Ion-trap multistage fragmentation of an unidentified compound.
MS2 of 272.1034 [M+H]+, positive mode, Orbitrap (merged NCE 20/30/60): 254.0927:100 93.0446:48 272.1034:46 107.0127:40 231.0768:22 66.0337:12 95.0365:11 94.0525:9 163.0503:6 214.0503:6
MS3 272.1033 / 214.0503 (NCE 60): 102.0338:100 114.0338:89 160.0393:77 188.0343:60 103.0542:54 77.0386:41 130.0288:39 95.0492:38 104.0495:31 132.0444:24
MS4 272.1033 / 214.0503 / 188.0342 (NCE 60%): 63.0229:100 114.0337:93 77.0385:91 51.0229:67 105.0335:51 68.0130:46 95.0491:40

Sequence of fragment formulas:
C14H14N3O3+, minus C2H6N2 gives C12H8NO3+, minus C2H2 gives C10H6NO3+
- What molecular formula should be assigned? C14H13N3O3
- Canonical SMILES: Cc1nccc(C(=O)Nc2ccc3c(c2)OCCO3)n1
